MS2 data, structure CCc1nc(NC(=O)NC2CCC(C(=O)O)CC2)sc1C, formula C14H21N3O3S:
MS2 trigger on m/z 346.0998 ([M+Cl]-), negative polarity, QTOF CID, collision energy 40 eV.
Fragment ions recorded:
[124.077,11]
[141.049,16]
[142.088,100]
[168.067,59]
Collision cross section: 186.1
